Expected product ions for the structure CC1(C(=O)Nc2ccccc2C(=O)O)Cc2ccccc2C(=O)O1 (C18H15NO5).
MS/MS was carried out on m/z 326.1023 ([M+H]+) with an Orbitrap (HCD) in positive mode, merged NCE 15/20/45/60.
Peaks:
above 30% of base peak: m/z 115.0538 [C9H7+] 117.0695 [C9H9+] 138.0550 [C7H8NO2+] 143.0488 [C10H7O+] 189.0547 [C11H9O3+] 308.0919 [C18H14NO4+] 326.0995
